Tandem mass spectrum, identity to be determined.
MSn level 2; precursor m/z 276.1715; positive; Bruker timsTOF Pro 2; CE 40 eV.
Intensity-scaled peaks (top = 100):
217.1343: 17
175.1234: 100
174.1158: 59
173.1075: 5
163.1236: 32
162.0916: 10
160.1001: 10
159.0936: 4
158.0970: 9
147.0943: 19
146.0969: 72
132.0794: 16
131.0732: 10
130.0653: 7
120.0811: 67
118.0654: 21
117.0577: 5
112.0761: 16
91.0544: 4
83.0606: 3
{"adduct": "[M+H]+", "formula": "C15H21N3O2", "smiles": "CC(=O)NCc1ccccc1N1CCN(C(C)=O)CC1"}
